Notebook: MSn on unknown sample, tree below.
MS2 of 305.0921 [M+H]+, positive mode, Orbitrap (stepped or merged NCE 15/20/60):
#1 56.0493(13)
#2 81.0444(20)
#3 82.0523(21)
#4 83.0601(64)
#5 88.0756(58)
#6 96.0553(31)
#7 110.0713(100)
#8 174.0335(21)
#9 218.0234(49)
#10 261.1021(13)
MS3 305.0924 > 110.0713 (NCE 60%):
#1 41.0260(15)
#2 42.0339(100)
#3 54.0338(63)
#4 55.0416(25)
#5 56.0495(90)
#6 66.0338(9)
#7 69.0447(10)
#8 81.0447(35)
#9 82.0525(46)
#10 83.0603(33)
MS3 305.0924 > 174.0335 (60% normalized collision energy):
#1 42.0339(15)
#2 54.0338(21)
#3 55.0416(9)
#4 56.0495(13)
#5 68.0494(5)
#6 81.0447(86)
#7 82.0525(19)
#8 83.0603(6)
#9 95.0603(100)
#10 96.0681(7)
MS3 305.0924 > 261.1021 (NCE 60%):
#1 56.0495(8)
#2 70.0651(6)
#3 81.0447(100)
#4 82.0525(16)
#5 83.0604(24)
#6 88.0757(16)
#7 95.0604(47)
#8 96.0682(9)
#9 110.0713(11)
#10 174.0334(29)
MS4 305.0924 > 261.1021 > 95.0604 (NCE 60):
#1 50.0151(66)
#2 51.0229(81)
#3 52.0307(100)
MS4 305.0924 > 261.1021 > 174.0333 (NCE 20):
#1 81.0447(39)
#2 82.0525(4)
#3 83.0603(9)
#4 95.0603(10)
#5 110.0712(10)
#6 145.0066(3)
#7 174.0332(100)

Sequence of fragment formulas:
C10H17N4O5S+ -(C5H9NO5S)-> C5H8N3+
C10H17N4O5S+ -(C5H9NO3)-> C5H8N3O2S+
C10H17N4O5S+ -(CO2)-> C9H17N4O3S+ -(C4H10N2O3S)-> C5H7N2+
C10H17N4O5S+ -(CO2)-> C9H17N4O3S+ -(C4H9NO)-> C5H8N3O2S+
1. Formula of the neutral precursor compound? C10H16N4O5S
2. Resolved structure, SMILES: N(C(C(=O)O)c1ccnn1C)S(=O)(=O)N1CCOCC1
